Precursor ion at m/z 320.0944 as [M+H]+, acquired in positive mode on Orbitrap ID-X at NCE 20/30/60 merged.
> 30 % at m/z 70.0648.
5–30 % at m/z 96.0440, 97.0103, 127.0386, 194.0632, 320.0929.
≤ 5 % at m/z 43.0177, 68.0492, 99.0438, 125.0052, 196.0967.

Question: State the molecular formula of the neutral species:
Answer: C16H17NO4S
Question: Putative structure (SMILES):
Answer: Cc1cc(OC2CCN(C(=O)Cc3cccs3)C2)cc(=O)o1
